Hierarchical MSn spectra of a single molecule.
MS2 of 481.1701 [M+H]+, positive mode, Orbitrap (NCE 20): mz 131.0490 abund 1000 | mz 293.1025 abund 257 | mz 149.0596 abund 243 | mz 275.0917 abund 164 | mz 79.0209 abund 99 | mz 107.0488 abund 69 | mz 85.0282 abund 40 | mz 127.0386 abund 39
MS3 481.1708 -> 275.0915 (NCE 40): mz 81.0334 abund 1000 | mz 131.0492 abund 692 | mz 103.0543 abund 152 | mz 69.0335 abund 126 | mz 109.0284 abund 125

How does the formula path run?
C23H29O11+ -(C8H14O6)-> C15H15O5+
FORMULA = C23H28O11
CLASS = Fatty acyl glycosides
SMILES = COC(=O)C1=CC(O)C(O)C(OC2OC(COC(=O)C=Cc3ccccc3)C(O)C(O)C2O)C1
